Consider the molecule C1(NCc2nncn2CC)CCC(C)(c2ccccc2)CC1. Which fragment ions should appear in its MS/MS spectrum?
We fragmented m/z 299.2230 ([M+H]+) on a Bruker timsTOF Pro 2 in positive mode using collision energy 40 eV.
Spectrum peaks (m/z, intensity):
over 30%: 91.055 98.072 105.070
5 to 30%: 70.040 95.086 117.071 131.086 202.160
